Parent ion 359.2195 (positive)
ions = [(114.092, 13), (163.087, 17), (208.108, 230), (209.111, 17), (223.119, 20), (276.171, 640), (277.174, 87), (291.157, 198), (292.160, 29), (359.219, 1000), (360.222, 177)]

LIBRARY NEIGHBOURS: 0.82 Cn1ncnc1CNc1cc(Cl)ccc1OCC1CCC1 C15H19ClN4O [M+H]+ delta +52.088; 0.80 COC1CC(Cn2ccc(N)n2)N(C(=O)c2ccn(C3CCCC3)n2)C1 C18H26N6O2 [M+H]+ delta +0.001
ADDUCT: [M+H]+
FORMULA: C18H26N6O2
FRAGMENTS: 291.157 C13H19N6O2+; 276.171 C15H22N3O2+; 208.108 C10H14N3O2+
SMILES: COC1CC(Cn2ccc(N)n2)N(C(=O)c2ccnn2C2CCCC2)C1
INSTRUMENT: Bruker timsTOF Pro 2
COLLISION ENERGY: 20 eV
CCS: 188.8
